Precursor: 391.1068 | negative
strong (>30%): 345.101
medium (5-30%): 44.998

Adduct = [M+HCOO]-
Neutral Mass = 346.1084
Formula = C18H19ClN2O3
Fragments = 345.101 C18H18ClN2O3-
Smiles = O=C(NCCc1ccc(Cl)cc1)c1ccnc(OC2CCOC2)c1
Name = N-[2-(4-chlorophenyl)ethyl]-2-(oxolan-3-yloxy)pyridine-4-carboxamide
Instrument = Orbitrap ID-X
Collision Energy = NCE 15
